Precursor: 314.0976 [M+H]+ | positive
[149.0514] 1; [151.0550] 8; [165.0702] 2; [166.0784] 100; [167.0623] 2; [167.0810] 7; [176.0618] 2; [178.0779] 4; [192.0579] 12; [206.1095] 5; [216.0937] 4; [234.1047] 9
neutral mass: 313.0896
candidate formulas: C13H16FN3O3S (+2.2 ppm), C10H14F3N3O5 (+5.6 ppm), C11H13F2N7S (-5.7 ppm), C13H19ClF3NS (+7.8 ppm); 52 CHNOPSFCl formulas within 10 ppm
formula: C13H16FN3O3S
smiles: CC(CS(C)(=O)=O)C(=O)Nc1nc2cc(F)ccc2n1C
instrument: Bruker timsTOF Pro 2
collision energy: 40 eV
ccs: 165.1
